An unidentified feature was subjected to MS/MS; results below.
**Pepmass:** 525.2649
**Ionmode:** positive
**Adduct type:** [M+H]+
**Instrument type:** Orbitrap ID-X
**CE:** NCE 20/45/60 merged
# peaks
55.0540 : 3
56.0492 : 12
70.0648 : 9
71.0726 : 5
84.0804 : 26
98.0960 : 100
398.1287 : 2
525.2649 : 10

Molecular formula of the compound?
C27H36N6O3S
Name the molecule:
Fedratinib
Structure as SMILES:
Cc1cnc(Nc2ccc(OCCN3CCCC3)cc2)nc1Nc1cccc(S(=O)(=O)NC(C)(C)C)c1
